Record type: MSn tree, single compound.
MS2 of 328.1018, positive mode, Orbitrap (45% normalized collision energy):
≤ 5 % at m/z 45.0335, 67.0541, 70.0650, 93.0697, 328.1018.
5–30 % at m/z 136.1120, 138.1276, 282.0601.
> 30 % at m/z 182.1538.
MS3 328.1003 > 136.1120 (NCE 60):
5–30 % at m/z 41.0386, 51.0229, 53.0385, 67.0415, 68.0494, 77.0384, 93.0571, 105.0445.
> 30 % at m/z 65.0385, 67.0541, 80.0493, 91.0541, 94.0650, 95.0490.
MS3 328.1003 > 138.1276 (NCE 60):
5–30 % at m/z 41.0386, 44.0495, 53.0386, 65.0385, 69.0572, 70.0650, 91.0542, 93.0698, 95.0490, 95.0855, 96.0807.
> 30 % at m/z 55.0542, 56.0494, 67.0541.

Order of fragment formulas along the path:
C14H23BrN3O+ -(C5H9BrN2O)-> C9H14N+
C14H23BrN3O+ -(C5H7BrN2O)-> C9H16N+
1. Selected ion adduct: [M+H]+
2. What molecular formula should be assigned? C14H22BrN3O
3. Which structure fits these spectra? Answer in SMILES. CCOCCN1C2CCC1CC(n1cc(Br)cn1)C2
